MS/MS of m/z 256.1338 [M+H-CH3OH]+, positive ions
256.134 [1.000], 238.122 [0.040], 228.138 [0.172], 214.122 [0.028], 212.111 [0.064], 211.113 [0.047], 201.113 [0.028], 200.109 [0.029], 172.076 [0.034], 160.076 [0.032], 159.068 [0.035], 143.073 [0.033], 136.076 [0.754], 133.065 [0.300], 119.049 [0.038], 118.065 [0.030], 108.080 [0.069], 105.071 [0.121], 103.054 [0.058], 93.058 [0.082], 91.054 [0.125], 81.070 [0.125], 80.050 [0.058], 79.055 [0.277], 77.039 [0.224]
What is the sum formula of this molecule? C17H21NO3. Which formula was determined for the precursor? C16H18NO2+. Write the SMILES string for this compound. COCCc1ccc(OCc2noc3c2CCCC3)cc1. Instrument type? Bruker timsTOF Pro 2. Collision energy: stepped 20/40/60 eV. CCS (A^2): 162.0.
